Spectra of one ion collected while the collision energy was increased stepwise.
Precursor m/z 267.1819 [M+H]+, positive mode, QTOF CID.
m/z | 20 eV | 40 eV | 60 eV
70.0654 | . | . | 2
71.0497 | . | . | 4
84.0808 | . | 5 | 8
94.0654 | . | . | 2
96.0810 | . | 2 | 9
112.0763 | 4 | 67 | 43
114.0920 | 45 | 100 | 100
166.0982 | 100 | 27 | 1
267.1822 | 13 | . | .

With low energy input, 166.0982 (C8H12N3O+) is the prominent product ion; with high energy input, 114.0920 (C6H12NO+) is.
FRAGMENTS	166.0982 C8H12N3O+; 114.0920 C6H12NO+; 112.0763 C6H10NO+
FORMULA	C13H22N4O2
SMILES	OC1CCN(Cc2nnc(N3CCCCC3)o2)CC1
